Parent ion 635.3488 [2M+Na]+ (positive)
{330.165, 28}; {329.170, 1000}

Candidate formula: C14H22N6O2
Which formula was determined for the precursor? C28H44N12NaO4+
Assign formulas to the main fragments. 329.170 C14H22N6NaO2+
Which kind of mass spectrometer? Bruker timsTOF Pro 2
Energy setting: 20 eV
Collision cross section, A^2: 251.5
